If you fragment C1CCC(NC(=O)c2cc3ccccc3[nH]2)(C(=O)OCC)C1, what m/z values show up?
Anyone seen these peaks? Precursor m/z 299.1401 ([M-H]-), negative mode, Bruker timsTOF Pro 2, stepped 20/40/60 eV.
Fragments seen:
253.099:100[C15H13N2O2-] 116.051:35[C8H6N-] 225.104:19[C14H13N2O-] 141.046:14[C9H5N2-] 159.057:9[C9H7N2O-] 209.108:5[C14H13N2-] 235.087:4[C15H11N2O-]
CCS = 176.7
